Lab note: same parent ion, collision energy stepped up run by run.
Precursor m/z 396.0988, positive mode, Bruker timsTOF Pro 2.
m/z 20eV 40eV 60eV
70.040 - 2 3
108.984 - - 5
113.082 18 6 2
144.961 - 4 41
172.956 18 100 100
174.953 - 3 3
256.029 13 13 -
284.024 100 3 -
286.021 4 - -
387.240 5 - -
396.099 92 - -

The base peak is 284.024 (C13H12Cl2NO2+) when the collision energy is low and 172.956 (C7H3Cl2O+) when it is high.
Q: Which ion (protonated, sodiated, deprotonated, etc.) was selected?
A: [M+H]+
Q: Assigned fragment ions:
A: 284.024 C13H12Cl2NO2+, 256.029 C12H12Cl2NO+, 172.956 C7H3Cl2O+, 144.961 C6H3Cl2+, 113.082 C4H9N4+
Q: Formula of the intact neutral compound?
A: C17H19Cl2N5O2
Q: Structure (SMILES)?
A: CN(Cc1nnc[nH]1)C(=O)C1CCCN(C(=O)c2ccc(Cl)c(Cl)c2)C1
